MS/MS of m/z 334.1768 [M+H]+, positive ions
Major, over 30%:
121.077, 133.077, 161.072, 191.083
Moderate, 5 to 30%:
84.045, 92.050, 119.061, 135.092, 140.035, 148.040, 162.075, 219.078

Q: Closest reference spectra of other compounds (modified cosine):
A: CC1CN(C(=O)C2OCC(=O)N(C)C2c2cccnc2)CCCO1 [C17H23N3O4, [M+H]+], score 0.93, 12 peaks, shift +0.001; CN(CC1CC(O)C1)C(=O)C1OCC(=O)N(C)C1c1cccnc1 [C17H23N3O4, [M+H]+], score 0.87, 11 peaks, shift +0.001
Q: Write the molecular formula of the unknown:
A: C17H23N3O4
Q: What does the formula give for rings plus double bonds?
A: 8
Q: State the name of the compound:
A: rac-(5R,6S)-4-methyl-6-(3-methyl-1,4-oxazepane-4-carbonyl)-5-(pyridin-3-yl)morpholin-3-one
Q: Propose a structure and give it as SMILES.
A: CC1COCCCN1C(=O)C1OCC(=O)N(C)C1c1cccnc1
Q: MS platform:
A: Bruker timsTOF Pro 2
Q: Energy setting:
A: 40 eV
Q: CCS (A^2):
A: 180.1
